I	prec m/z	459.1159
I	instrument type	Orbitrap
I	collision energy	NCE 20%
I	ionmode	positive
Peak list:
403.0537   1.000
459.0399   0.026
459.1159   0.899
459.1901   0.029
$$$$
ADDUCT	[M+H]+
NEUTRAL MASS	458.1082
CANDIDATE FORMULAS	C11H24Cl2F3N8O2P (-0.6 ppm), C21H22N4O4S2 (+0.8 ppm), C12H22F4N4O8S (-1.8 ppm), C24H18F4N2OS (+2.2 ppm); 190 CHNOPSFCl formulas within 5 ppm
FORMULA	C21H22N4O4S2
FRAGMENTS	403.0537 C17H15N4O4S2+
NAME	RIP2 kinase inhibitor 1
SMILES	CC(C)(C)S(=O)(=O)c1cc2c(Nc3ccc4scnc4c3)ncnc2cc1OCCO
